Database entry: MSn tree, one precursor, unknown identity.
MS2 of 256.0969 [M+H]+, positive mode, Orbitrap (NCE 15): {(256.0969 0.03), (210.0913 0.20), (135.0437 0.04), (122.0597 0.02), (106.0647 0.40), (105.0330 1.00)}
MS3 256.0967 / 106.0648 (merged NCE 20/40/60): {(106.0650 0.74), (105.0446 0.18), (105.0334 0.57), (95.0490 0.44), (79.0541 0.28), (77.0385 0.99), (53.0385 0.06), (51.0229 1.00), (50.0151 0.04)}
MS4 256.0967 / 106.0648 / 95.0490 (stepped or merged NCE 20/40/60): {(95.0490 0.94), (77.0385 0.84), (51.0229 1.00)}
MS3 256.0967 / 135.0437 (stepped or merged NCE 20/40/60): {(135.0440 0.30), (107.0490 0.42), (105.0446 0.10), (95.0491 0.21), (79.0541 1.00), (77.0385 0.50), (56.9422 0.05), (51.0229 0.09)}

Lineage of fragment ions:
C15H14NO3+, minus C8H6O3 gives C7H8N+
C15H14NO3+, minus C7H7NO gives C8H7O2+
1. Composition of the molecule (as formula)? C15H13NO3
2. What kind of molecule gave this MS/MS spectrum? Benzenoids > Benzene and substituted derivatives > Benzoic acids and derivatives
3. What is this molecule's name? (R)-2-Benzamido-2-phenylacetic acid
4. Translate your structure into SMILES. O=C(NC(C(=O)O)c1ccccc1)c1ccccc1
